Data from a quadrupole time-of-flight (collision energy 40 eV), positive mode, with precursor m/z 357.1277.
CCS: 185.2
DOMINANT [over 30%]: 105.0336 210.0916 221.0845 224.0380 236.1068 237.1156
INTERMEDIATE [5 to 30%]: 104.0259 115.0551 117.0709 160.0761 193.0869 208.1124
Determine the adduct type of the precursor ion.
[M+H]+
Deduce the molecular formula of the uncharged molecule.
C19H20N2O3S
What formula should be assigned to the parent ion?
C19H21N2O3S+
What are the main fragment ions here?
237.1156 C16H15NO+; 236.1068 C16H14NO+; 224.0380 C10H10NO3S+
Sum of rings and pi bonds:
11
Q: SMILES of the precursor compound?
O=C(c1cccc(S(=O)(=O)NC2CC2)c1)N1CCc2ccccc2C1
